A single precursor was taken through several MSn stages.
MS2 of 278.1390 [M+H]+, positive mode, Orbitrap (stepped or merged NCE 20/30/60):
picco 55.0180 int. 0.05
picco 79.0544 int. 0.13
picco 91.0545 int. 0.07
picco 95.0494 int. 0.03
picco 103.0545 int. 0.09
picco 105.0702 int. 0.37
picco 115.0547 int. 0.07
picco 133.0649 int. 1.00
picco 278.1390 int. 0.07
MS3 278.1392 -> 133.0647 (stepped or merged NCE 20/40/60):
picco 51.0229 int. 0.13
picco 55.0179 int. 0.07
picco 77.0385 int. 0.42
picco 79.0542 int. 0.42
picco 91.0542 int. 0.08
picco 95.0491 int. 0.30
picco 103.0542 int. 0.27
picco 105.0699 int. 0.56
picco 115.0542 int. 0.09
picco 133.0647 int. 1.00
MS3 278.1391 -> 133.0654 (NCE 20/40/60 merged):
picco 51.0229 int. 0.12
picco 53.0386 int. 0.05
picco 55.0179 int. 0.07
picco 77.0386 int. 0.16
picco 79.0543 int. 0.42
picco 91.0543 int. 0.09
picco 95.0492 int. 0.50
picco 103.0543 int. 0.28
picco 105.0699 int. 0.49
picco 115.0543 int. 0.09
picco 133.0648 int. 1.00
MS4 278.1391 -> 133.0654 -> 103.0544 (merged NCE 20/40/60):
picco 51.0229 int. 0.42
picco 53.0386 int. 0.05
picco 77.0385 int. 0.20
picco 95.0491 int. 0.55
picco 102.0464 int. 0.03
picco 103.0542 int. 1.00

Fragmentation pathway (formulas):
C15H20NO4+ -(C6H11NO3)-> C9H9O+ -(CH2O)-> C8H7+
{"formula": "C15H19NO4", "smiles": "CCc1ccccc1C(=O)N1CCC(OC)(C(=O)O)C1", "name": "1-(2-ethylbenzoyl)-3-methoxypyrrolidine-3-carboxylic acid"}
